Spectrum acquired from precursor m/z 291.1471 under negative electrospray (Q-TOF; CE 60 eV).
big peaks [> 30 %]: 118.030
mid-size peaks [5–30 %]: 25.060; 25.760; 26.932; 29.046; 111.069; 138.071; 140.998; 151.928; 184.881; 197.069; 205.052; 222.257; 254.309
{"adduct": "[M-H]-", "formula": "C14H20N4O3", "fragments": "118.030 C7H4NO-, 111.069 C4H7N4-", "smiles": "CCC(COC)NC(=O)Nc1cc(-c2ccco2)nn1C"}
